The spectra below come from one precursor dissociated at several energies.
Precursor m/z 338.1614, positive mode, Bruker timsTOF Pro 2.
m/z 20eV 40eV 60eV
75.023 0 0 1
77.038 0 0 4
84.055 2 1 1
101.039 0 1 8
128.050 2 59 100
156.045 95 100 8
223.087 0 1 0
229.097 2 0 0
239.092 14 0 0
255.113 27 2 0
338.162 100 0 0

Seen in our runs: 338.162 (C18H20N5O2+) tops the low-energy scan, 128.050 (C9H6N+) tops the high-energy scan.
Adduct	[M+H]+
Fragments	255.113 C15H15N2O2+, 156.045 C10H6NO+, 128.050 C9H6N+
Formula	C18H19N5O2
Name	4-[(2S,4R)-4-methoxy-2-(4-methyl-4H-1,2,4-triazol-3-yl)pyrrolidine-1-carbonyl]isoquinoline
Smiles	COC1CC(c2nncn2C)N(C(=O)c2cncc3ccccc23)C1
